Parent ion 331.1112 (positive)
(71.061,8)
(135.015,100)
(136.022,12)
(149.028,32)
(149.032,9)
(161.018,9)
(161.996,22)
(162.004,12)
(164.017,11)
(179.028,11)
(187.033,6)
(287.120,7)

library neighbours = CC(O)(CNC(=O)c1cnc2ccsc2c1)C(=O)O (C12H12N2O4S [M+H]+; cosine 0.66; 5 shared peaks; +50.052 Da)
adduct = [M+H]+
neutral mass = 330.1038
formula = C17H18N2O3S
precursor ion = C17H19N2O3S+
fragments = 164.017 C8H6NOS+; 136.022 C7H6NS+; 135.015 C7H5NS+
smiles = O=C(O)C1CC2CCCCC2N1C(=O)c1ccc2ncsc2c1
instrument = Bruker timsTOF Pro 2
collision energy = 60 eV
ccs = 183.3
